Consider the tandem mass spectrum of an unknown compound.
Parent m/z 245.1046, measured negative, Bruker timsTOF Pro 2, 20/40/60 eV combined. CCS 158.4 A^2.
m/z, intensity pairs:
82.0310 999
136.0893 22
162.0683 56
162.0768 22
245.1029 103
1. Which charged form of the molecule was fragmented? [M-H]-
2. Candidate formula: C12H14N4O2
3. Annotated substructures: amide; pyrrolidine; pyrazole
4. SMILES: Cc1cc(C2CCCN2C(=O)c2cc[nH]n2)no1
